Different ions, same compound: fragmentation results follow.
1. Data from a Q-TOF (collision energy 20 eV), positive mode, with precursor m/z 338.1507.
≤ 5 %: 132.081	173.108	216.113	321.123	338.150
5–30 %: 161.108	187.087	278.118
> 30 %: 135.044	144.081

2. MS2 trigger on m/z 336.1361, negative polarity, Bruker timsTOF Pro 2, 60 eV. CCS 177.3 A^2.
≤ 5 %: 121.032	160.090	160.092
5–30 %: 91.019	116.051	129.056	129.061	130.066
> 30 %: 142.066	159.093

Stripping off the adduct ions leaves 337.1434 from 338.1507 as [M+H]+; 337.1434 from 336.1361 as [M-H]-.
1. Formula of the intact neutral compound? C19H19N3O3
2. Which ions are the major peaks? from the [M-H]- precursor, 129.061 C9H7N-; 121.032 C7H5O2-; 116.051 C8H6N-; 91.019 C6H3O-
3. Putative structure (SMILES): c1c(CNC(=O)NCCc2c[nH]c3ccccc23)ccc2c1OCO2
